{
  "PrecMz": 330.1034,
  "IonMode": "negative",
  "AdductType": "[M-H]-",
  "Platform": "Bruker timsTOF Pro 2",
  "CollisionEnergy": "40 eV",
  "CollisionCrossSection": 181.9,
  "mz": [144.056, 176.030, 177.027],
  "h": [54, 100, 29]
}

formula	C15H17N5O2S
name	3-cyclopropyl-1-{2-[(4-phenyl-4H-1,2,4-triazol-3-yl)sulfanyl]propanoyl}urea
smiles	CC(Sc1nncn1-c1ccccc1)C(=O)NC(=O)NC1CC1
